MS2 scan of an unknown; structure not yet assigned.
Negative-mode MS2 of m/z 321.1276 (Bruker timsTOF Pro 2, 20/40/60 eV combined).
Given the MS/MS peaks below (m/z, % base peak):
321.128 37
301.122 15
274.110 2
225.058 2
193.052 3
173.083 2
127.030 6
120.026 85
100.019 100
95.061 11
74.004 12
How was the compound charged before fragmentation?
[M-H]-
How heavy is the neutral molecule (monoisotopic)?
322.1342
Q: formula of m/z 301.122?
C17H13N6-
Which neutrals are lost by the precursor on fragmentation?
FH (hydrogen fluoride) to 301.122
Proposed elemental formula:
C17H15FN6
Ring/double-bond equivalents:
13
Predicted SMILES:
Cc1cc(C)n(-c2cncc(NCc3ccc(C#N)cc3F)n2)n1
Compound:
4-({[6-(3,5-dimethyl-1H-pyrazol-1-yl)pyrazin-2-yl]amino}methyl)-3-fluorobenzonitrile
